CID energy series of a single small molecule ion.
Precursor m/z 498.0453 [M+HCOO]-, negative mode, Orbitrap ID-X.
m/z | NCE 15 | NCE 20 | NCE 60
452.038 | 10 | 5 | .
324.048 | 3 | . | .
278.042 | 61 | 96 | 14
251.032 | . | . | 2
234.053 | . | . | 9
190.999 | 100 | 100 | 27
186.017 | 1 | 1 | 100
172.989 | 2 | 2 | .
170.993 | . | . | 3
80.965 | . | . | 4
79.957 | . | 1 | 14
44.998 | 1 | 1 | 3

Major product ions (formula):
190.999 C4H6F3O3S-; 79.957 O3S-
Assigned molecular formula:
C18H13F6NO4S
What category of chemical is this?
Benzenoids > Benzene and substituted derivatives > Diphenylethers
Report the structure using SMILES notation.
N#Cc1c(Oc2cccc(OS(=O)(=O)CCCC(F)(F)F)c2)cccc1C(F)(F)F
State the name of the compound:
BAY 59-3074
